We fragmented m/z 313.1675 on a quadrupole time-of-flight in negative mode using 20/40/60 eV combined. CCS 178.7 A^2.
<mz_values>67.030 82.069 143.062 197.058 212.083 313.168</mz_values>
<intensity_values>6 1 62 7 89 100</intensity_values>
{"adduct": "[M-H]-", "formula": "C17H22N4O2", "smiles": "CC(NC(=O)N1CCCC1CO)c1cccc(-n2cccn2)c1", "name": "(2R)-2-(hydroxymethyl)-N-{1-[3-(1H-pyrazol-1-yl)phenyl]ethyl}pyrrolidine-1-carboxamide"}
